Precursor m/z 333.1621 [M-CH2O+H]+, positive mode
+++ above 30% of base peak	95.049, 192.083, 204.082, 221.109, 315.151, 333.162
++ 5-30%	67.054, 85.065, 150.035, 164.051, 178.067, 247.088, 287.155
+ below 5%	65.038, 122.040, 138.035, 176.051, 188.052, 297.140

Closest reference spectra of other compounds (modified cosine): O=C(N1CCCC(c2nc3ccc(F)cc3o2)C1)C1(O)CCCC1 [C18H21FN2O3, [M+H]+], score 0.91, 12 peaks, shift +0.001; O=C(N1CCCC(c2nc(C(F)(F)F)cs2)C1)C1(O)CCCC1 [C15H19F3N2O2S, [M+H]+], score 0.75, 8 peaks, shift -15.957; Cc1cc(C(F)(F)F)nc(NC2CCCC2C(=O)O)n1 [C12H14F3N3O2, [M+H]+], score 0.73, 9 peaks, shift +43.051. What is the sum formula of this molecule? C19H26N2O3S. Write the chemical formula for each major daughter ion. 315.151 C18H23N2OS+, 247.088 C13H15N2OS+, 192.083 C11H14NS+, 95.049 C6H7O+, 67.054 C5H7+. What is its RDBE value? 8. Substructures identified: amide; thioether; benzene ring. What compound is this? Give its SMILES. CCOc1ccc(C(=O)N2CSCC2C(=O)N2CCCCCC2)cc1. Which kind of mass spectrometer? Bruker timsTOF Pro 2. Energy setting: stepped 20/40/60 eV. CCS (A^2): 173.6.
